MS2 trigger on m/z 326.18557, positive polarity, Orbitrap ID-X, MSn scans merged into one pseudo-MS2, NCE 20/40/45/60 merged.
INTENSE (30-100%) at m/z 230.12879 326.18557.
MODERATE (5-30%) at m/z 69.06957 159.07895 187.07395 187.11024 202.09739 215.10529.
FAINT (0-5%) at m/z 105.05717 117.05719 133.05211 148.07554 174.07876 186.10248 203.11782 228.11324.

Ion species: [M+H]+. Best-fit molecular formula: C19H23N3O2. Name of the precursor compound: 8-CYCLOPENTANECARBONYL-2-(3-METHOXYPHENYL)-5H,6H,7H,8H-IMIDAZO[1,2-A]PYRIMIDINE. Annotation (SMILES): COc1cccc(-c2cn3c(n2)N(C(=O)C2CCCC2)CCC3)c1.
